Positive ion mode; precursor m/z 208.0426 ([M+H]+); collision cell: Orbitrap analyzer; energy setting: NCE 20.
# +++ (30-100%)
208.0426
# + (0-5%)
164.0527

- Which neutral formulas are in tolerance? C10H9NO2S (-0.4 ppm), C4H8F3NO5 (-0.6 ppm), C8H3F2N5 (-1.6 ppm); 5 CHNOPSFCl formulas within 5 ppm
- Which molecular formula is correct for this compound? C10H9NO2S
- Detected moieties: carboxylic acid; pyridine; thiophene
- Suggested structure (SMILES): Cc1ccc2c(C)c(C(=O)O)sc2n1
